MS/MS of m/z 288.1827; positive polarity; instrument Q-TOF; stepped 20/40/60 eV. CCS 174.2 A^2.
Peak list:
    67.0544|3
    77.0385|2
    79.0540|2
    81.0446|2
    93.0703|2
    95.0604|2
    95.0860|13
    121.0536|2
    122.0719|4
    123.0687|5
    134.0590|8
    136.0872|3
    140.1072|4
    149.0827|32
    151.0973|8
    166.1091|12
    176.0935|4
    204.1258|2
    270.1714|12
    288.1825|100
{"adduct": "[M+H]+", "neutral_mass": "287.1746", "precursor_ion": "C15H22N5O+", "fragments": "270.1714 C15H20N5+; 166.1091 C7H12N5+; 151.0973 C7H11N4+; 149.0827 C7H9N4+; 95.0860 C7H11+", "neutral_losses": "H2O (water) to 270.1714", "formula": "C15H21N5O", "rdbe": "8", "groups": "amide, pyrazole", "smiles": "C1C2CCC(C2)C1C(=O)Nc1n[nH]c2c1c(CC)nn2C"}
